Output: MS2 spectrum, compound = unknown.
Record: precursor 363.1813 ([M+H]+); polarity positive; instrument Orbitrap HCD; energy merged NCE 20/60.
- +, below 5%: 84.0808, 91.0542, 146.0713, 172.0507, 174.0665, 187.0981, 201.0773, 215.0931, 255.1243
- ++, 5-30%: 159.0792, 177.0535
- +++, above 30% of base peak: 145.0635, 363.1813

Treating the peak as [M+H]+ leaves a neutral of 363.1813 - 1.0073 = 362.1740 Da.
5 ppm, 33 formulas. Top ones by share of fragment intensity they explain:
C21H22N4O2 -0.7 ppm, 100%
C12H24FN8O2P -1.0 ppm, 100%
C13H24ClFN8O -1.5 ppm, 98%
C14H27F4N2O2P -1.7 ppm, 98%
C18H23FN4O3 -3.9 ppm, 100%
Candidate C21H22N4O2 preferred (-0.7 ppm, RDBE 13); candidates such as C18H23FN4O3 achieve the same coverage only with more heteroatom kinds.
Peak-by-peak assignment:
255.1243 C14H15N4O+, loss of C7H8O
215.0931 C11H11N4O+, loss of C10H12O
145.0635 C8H7N3+, loss of C13H16NO2
84.0808 C5H10N+, loss of C16H13N3O2; tetrahydropyridinium (piperidine type)
Solution: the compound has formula C21H22N4O2 and SMILES OC(c1ccccc1)C1CCN(C(=O)c2ccc(-n3cnnc3)cc2)CC1.
